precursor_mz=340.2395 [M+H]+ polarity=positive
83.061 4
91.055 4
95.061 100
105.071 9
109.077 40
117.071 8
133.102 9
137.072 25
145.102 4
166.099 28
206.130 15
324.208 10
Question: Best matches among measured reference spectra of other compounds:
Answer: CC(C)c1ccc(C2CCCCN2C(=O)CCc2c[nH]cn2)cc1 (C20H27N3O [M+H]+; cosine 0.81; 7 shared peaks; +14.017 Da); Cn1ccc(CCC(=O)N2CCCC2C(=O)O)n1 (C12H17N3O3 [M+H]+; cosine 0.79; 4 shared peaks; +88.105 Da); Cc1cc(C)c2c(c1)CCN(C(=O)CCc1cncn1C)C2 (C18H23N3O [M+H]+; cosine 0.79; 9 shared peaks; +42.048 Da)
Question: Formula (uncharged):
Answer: C21H29N3O
Question: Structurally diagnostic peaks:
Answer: 91.055 = benzyl/tropylium
Question: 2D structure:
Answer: CC(C)c1ccc(CC2CCN(C(=O)CCc3cncn3C)C2)cc1
Question: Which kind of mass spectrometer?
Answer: Bruker timsTOF Pro 2
Question: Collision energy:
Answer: 60 eV
